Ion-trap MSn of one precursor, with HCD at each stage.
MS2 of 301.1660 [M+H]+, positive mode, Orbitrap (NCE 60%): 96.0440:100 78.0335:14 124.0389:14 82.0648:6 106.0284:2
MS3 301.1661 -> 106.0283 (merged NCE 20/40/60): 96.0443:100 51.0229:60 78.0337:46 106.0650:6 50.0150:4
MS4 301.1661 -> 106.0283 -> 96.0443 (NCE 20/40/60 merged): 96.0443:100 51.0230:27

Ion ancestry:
C16H21N4O2+ -(C10H17N3O)-> C6H4NO+
{"formula": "C16H20N4O2", "smiles": "CC(C)c1nnc(C2CCN(C(=O)c3ccccn3)CC2)o1"}
